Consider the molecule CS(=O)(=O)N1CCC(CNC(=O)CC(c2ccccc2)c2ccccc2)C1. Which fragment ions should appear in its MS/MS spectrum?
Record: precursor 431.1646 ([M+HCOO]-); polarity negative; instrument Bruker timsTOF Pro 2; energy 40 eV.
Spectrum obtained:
big peaks [above 30% of base peak]	307.181
mid-size peaks [5-30%]	78.985,177.069,207.082,224.108,385.159
small peaks [below 5%]	93.996,229.133,386.158
Ion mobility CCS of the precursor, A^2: 213.9
